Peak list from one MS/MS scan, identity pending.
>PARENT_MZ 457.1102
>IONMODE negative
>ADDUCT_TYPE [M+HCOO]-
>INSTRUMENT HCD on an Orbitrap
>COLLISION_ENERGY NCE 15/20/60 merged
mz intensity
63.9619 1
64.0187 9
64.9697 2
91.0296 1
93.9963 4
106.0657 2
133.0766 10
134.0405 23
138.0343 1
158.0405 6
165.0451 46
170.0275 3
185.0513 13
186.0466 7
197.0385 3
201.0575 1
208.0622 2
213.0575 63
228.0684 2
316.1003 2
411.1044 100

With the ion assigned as [M+HCOO]-, the free molecule has mass 457.1102 - 44.9982 = 412.1120.
Mass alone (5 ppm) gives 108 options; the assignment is C19H17FN6O2S, error +0.5 ppm, RDBE 14.
Top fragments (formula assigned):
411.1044 C19H16FN6O2S-, loss of formic acid from the adduct (CH2O2)
93.9963 CH4NO2S-, loss of C19H14FN5O2
Annotation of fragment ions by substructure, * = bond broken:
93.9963 *S(=O)(=O)NC
All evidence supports C19H17FN6O2S with the connectivity CNS(=O)(=O)c1ccc(CNc2ccc3nnc(-c4ccccc4F)n3n2)cc1.
